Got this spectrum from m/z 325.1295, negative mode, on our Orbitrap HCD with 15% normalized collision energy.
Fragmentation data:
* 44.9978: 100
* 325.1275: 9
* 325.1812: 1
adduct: [M+HCOO]-
neutral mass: 280.1311
candidate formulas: C11H16F4N4 (+0.7 ppm), C15H20O5 (+0.8 ppm), C13H22F2O2S (+1.6 ppm), C8H20N6O3S (-1.7 ppm), C10H21ClN4O3 (+3.9 ppm); 11 CHNOPSFCl formulas within 5 ppm
formula: C15H20O5
precursor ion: C16H21O7-
fragments: 44.9978 CHO2-
class: Lipids and lipid-like molecules > Prenol lipids > Terpene lactones
np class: Terpenoids; Sesquiterpenoids
groups: lactone; aldehyde; alcohol
smiles: C=C1C(=O)OC2C1C(O)CC1(C)C(O)CCC(C=O)C21
reported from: Centaurea zuccariniana
